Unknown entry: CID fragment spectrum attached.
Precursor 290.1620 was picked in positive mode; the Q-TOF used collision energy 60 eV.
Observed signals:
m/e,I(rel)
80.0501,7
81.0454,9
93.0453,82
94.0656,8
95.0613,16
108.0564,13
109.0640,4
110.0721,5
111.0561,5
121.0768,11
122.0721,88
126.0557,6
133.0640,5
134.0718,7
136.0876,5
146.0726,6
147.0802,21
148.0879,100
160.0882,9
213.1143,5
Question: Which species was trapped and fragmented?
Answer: [M+H]+
Question: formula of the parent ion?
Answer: C14H20N5O2+
Question: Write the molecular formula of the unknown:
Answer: C14H19N5O2
Question: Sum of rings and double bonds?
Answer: 8
Question: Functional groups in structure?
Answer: amide, lactam, aniline nitrogen, pyrimidine
Question: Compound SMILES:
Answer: CNC(=O)C1CC(=O)N(C2CN(c3ncc(C)cn3)C2)C1
Question: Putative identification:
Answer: N-methyl-1-[1-(5-methylpyrimidin-2-yl)azetidin-3-yl]-5-oxopyrrolidine-3-carboxamide
